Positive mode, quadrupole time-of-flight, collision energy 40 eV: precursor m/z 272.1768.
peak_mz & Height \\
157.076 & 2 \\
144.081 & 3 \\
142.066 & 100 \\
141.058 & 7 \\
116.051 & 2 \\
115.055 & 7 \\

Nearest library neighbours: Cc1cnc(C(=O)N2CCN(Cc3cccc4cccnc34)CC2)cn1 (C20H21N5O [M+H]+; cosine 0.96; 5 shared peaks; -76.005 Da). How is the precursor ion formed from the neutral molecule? [M+H]+. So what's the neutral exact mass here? 271.1685. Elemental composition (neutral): C16H21N3O. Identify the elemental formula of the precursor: C16H22N3O+. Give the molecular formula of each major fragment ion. 144.081 C10H10N+, 142.066 C10H8N+, 141.058 C10H7N+. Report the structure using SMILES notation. CC(C)NC(=O)CN(C)Cc1ccc2ncccc2c1.
